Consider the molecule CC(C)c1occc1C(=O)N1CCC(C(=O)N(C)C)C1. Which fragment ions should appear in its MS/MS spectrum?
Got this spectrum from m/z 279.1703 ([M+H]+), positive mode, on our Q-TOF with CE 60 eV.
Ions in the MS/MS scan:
mz | rel_int | ion
77.0399 | 324 | C6H5+
79.0558 | 1000 | C6H7+
81.0712 | 418 | C6H9+
91.0555 | 287 | C7H7+
94.0427 | 921 | C6H6O+
109.0293 | 220 | C6H5O2+
122.0366 | 373 | C7H6O2+
137.0608 | 634 | C8H9O2+
